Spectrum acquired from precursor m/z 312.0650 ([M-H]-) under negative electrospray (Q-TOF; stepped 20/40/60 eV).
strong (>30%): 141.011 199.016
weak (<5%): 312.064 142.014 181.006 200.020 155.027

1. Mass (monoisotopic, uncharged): 313.0717
2. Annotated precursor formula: C14H15ClNO5-
3. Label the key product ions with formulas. 141.011 C7H6ClO-
4. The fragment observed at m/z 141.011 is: C7H6ClO-
5. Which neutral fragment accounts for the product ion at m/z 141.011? C7H9NO4
6. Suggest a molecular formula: C14H16ClNO5
7. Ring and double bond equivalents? 7
8. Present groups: carboxylic acid; amide; benzene ring; morpholine; aryl chloride
9. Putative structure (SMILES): Cc1cc(OCC(=O)N2CCOCC2C(=O)O)ccc1Cl
